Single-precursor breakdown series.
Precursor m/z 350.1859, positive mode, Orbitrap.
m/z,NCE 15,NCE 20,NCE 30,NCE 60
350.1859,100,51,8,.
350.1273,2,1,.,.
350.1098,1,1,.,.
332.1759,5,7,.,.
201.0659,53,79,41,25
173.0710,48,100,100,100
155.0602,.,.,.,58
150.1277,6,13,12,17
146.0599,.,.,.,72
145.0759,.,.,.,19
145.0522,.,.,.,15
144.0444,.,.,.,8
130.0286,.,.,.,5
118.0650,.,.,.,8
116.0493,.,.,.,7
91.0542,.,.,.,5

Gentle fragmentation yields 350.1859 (C21H24N3O2+) as the main ion, while stronger fragmentation makes 173.0710 (C10H9N2O+) the main ion.
What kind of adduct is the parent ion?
[M+H]+
Formula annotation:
C21H23N3O2
Proposed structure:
CCCCc1ccc(NC(=O)Cc2nn(C)c(=O)c3ccccc23)cc1
